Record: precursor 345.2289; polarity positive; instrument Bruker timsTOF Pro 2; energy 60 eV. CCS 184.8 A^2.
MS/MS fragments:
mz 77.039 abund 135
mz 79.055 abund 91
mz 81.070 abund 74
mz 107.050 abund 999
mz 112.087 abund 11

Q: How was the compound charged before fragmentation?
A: [M+H]+
Q: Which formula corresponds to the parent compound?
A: C19H28N4O2
Q: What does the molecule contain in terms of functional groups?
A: phenol, alcohol, tertiary amine, benzene ring
Q: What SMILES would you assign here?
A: C1CC(N(Cc2cccc(O)c2)Cc2nnc(CC)n2C)CCC1O
Q: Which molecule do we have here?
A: 3-({[(5-ethyl-4-methyl-4H-1,2,4-triazol-3-yl)methyl][(1r,4r)-4-hydroxycyclohexyl]amino}methyl)phenol
